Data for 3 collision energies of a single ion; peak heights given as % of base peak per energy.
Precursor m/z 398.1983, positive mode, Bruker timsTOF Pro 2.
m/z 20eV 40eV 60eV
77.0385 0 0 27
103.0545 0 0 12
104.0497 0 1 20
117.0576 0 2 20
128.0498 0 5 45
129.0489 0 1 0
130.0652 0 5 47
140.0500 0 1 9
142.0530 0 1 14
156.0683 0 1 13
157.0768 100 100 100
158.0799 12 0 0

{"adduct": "[M+H]+", "fragments": "157.0768 C10H9N2+; 156.0683 C10H8N2+; 142.0530 C9H6N2+; 128.0498 C9H6N+; 77.0385 C6H5+", "formula": "C24H23N5O", "smiles": "CN(Cc1cnn(-c2ccccc2)c1)C(=O)c1cc(C2CC2)nn1-c1ccccc1"}
